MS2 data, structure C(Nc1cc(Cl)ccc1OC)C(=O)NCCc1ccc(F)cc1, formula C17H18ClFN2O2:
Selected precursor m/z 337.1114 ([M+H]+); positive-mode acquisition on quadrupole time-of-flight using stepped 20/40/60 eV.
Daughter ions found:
+++ (above 30% of base peak): m/z 154.006; 155.014; 170.037
++ (5-30%): m/z 123.061 [C8H8F+]; 140.087 [C8H11FN+]; 337.112 [C17H19ClFN2O2+]
+ (below 5%): m/z 103.056; 107.073 [C7H9N+]; 117.058
CCS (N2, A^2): 247.7
